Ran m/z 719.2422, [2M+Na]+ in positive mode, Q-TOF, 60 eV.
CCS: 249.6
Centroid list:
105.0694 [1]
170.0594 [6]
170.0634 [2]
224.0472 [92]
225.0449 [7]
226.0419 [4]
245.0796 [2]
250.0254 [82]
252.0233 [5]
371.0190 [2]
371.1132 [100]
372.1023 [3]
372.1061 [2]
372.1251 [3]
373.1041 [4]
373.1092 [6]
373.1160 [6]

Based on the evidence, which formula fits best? C16H20N4O3S
Key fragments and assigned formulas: 250.0254 C8H9N3NaO3S+
Anyone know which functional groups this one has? ester; methoxy; urea; benzene ring
Structure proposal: COC(=O)CCCc1nnc(NC(=O)NC(C)c2ccccc2)s1
